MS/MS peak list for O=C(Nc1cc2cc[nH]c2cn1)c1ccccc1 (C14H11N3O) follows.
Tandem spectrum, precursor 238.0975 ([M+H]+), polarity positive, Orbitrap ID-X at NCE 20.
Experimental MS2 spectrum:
105.0333/22% (C7H5O+)
135.0552/12%
220.0872/100% (C14H10N3+)
238.0978/87% (C14H12N3O+)
